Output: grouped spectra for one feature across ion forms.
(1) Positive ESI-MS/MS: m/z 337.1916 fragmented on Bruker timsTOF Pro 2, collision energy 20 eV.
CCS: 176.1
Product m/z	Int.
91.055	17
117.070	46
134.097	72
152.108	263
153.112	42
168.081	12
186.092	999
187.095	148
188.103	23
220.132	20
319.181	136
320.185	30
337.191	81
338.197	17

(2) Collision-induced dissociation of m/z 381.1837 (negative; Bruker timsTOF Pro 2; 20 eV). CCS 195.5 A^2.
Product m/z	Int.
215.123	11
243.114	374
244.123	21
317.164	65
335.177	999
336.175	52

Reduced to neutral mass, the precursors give 336.1843 from 337.1916 as [M+H]+, 336.1855 from 381.1837 as [M+HCOO]-.
1. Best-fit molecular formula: C21H24N2O2
2. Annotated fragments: from the [M+H]+ precursor, 319.181 C21H23N2O+; 186.092 C12H12NO+; 152.108 C9H14NO+; 134.097 C9H12N+; 117.070 C9H9+
3. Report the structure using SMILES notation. O=C(CCCc1c[nH]c2ccccc12)NCC(O)Cc1ccccc1
